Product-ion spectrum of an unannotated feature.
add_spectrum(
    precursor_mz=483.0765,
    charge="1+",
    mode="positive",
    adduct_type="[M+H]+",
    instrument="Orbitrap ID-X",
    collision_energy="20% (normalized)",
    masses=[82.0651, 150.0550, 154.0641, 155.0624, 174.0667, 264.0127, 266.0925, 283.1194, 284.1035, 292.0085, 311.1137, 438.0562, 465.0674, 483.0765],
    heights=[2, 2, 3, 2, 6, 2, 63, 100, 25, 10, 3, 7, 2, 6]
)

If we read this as [M+H]+, the neutral should be 483.0765 - 1.0073 = 482.0692 Da.
Elemental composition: C21H19BrN6O3, -2.0 ppm, RDBE 15.
Proposed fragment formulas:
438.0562 C20H17BrN5O2+, loss of formamide (or NH3 + CO) (CH3NO)
292.0085 C12H11BrN3O+, loss of C9H9N3O2
283.1194 C15H15N4O2+, loss of C6H5BrN2O
266.0925 C15H12N3O2+, loss of C6H8BrN3O
174.0667 C9H8N3O+, loss of C12H12BrN3O2
What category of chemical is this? Organic acids and derivatives > Carboxylic acids and derivatives > Amino acids, peptides, and analogues
The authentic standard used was Complement factor D-IN-1, C21H19BrN6O3, SMILES NC(=O)c1nn(CC(=O)N2C(C(=O)Nc3cccc(Br)n3)CC3CC32)c2ccccc12.
